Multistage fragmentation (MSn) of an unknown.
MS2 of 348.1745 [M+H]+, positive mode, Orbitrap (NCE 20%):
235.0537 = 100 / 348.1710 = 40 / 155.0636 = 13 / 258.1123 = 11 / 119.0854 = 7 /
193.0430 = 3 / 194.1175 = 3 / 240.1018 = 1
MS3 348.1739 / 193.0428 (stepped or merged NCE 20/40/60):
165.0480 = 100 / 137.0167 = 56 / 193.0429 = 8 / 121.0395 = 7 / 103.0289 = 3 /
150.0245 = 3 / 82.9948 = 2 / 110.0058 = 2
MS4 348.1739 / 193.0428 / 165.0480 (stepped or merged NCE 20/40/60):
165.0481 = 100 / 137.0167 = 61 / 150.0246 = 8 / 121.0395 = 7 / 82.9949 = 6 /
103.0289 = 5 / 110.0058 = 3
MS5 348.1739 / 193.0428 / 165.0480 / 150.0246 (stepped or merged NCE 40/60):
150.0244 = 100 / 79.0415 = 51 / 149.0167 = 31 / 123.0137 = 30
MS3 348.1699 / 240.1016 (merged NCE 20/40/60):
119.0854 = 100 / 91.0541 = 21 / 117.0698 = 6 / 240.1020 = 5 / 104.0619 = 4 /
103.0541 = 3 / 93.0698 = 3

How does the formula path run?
C18H26N3O2S+, minus C9H17NO gives C9H9N2OS+, minus CO gives C8H9N2S+, minus CH3 gives C7H6N2S+
FORMULA: C18H25N3O2S
SMILES: C1(=O)C(CC(=O)NC2CCCCCC2)Sc2ncccc2N1CC
NAME: N-CYCLOHEPTYL-2-{1-ETHYL-2-OXO-1H,2H,3H-PYRIDO[2,3-B][1,4]THIAZIN-3-YL}ACETAMIDE
